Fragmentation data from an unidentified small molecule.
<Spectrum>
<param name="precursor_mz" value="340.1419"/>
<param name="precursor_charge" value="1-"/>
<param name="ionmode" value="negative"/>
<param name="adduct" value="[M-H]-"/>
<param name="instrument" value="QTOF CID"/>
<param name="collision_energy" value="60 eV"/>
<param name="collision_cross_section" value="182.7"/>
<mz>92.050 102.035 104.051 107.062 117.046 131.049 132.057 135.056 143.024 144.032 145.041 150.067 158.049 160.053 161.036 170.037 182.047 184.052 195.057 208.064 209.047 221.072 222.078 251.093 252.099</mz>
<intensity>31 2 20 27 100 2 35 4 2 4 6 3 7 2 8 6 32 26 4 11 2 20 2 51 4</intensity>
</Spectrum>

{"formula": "C17H19N5O3", "smiles": "O=C(N)CCNC(=O)c1ccccc1NC(=O)c1cc(C2CC2)[nH]n1"}
